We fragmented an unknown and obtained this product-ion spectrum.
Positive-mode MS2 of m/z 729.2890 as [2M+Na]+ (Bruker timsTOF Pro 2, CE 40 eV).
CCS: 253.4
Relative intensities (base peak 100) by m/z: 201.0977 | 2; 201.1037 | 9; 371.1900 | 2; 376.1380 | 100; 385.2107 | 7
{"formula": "C18H19N5O3", "smiles": "O=C(NC1CC1)c1noc(C2CCCN2Cc2nc3ccccc3o2)n1", "name": "5-{1-[(1,3-benzoxazol-2-yl)methyl]pyrrolidin-2-yl}-N-cyclopropyl-1,2,4-oxadiazole-3-carboxamide"}
